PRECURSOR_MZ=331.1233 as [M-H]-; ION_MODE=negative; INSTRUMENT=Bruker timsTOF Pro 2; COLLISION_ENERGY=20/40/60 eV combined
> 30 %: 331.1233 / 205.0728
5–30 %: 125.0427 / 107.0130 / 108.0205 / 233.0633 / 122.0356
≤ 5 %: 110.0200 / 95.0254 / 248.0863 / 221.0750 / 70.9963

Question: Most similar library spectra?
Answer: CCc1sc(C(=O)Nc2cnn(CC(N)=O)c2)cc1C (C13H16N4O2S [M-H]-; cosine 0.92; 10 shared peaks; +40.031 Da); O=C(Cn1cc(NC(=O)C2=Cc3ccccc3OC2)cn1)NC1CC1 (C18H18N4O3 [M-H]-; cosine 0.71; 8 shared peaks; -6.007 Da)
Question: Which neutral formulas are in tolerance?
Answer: C16H20N4O2S (-0.4 ppm), C13H26F2O3S2 (+4.3 ppm), C9H25N4O5PS (+6.8 ppm), C13H22Cl2N6 (+6.9 ppm); 62 CHNOPSFCl formulas within 10 ppm
Question: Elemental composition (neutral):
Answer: C16H20N4O2S
Question: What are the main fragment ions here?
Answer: 205.0728 C9H9N4O2-; 125.0427 C7H9S-; 108.0205 C4H2N3O-
Question: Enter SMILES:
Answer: CCc1sc(C(=O)Nc2cnn(CC(=O)NC3CC3)c2)cc1C
Question: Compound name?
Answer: N-{1-[(cyclopropylcarbamoyl)methyl]-1H-pyrazol-4-yl}-5-ethyl-4-methylthiophene-2-carboxamide
